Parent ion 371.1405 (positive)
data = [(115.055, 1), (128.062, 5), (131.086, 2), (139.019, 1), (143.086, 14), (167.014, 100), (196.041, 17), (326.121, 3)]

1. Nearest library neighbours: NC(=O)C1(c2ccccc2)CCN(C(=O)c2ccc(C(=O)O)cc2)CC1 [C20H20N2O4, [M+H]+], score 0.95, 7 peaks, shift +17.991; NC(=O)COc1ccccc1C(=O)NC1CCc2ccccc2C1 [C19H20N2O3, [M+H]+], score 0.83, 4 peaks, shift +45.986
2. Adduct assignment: [M+H]+
3. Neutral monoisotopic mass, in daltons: 370.1329
4. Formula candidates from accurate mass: C20H19FN2O4 (+0.9 ppm), C13H19FN8O2S (-0.9 ppm), C12H23F5N2O3S (-4.7 ppm); 107 CHNOPSFCl formulas within 10 ppm
5. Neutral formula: C20H19FN2O4
6. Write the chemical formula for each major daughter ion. 326.121 C19H17FNO3+; 196.041 C9H7FNO3+; 167.014 C8H4FO3+; 143.086 C11H11+; 128.062 C10H8+
7. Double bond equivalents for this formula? 12
8. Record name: 4-(4-carbamoyl-4-phenylpiperidine-1-carbonyl)-3-fluorobenzoic acid
9. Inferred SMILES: NC(=O)C1(c2ccccc2)CCN(C(=O)c2ccc(C(=O)O)cc2F)CC1
10. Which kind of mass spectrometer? Bruker timsTOF Pro 2
11. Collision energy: 40 eV
12. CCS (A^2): 188.1
